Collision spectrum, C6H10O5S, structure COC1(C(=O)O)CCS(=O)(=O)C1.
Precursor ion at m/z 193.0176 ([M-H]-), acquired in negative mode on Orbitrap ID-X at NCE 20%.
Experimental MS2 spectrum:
63.962 : 63 (O2S-)
64.970 : 4 (HO2S-)
79.957 : 3 (O3S-)
97.029 : 46 (C5H5O2-)
117.001 : 67 (C4H5O2S-)
149.026 : 17 (C5H9O3S-)
160.991 : 100 (C5H5O4S-)
193.017 : 20 (C6H9O5S-)
